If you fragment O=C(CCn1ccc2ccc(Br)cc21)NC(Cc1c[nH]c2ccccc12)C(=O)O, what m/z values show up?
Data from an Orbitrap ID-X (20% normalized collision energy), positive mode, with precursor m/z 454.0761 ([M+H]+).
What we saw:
130.0651 999
188.0707 666
205.0973 320
408.0711 257
241.0973 242
207.9759 215
159.0917 162
249.9861 102
454.0759 93
187.0868 59
374.1501 57
276.9972 46
328.1444 36
330.1602 27
259.1078 25
436.0670 22
